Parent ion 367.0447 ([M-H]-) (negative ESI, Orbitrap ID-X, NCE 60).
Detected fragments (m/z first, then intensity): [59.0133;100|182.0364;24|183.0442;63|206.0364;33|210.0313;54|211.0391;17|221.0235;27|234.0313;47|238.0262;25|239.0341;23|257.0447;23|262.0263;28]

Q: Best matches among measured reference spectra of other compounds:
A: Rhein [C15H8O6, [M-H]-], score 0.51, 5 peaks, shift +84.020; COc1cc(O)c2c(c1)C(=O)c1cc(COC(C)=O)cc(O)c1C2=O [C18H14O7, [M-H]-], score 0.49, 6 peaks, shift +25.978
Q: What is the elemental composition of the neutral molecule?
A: C19H12O8
Q: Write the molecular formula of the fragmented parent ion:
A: C19H11O8-
Q: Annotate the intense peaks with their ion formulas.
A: 234.0313 C15H6O3-, 206.0364 C14H6O2-, 59.0133 C2H3O2-
Q: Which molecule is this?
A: Diacerein
Q: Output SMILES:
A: CC(=O)Oc1cccc2c1C(=O)c1c(OC(C)=O)cc(C(=O)O)cc1C2=O
